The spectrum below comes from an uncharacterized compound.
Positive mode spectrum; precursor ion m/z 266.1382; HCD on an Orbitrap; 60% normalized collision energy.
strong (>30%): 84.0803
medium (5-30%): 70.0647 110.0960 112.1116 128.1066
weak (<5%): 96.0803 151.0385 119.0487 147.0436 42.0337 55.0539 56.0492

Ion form [M+H]+; neutral M computed as 266.1382 - 1.0073 = 265.1309.
Exam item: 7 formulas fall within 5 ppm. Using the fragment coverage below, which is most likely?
C12H21F2NOS -1.0 ppm, 97%
C9H20ClN5O2 +1.4 ppm, 95%
C14H19NO4 -1.8 ppm, 100%
C8H20N5O3P +2.1 ppm, 97%
C7H16FN7O3 +4.0 ppm, 100%
Coverage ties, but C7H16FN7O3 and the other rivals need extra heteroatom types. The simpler C14H19NO4 is right (-1.8 ppm; RDBE 6).
Fragment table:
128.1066 C7H14NO+, loss of C7H6O3
112.1116 C7H14N+, loss of C7H6O4
110.0960 C7H12N+, loss of C7H8O4
84.0803 C5H10N+, loss of C9H10O4
70.0647 C4H8N+, loss of C10H12O4; pyrrolinium (proline/pyrrolidine immonium)
Substructure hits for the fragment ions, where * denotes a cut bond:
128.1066 *CC(O)CN1CCCC1
112.1116 *CC(*)CN1CCCC1
110.0960 *CC(*)CN1CCCC1
84.0803 *CN1CCCC1
ID: C1CCCN1CC(O)COc1ccc2c(c1)OCO2  FORMULA: C14H19NO4
